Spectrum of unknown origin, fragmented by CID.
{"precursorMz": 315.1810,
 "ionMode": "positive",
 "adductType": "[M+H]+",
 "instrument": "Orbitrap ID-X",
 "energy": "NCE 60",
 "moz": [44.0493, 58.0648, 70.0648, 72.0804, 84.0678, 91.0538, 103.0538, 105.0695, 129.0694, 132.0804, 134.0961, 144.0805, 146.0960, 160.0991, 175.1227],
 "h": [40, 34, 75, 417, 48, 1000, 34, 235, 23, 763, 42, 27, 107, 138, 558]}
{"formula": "C17H22N4O2", "smiles": "N1(Cc2ccccc2)CCN(Cc2nc(C(C)C)no2)CC1=O"}
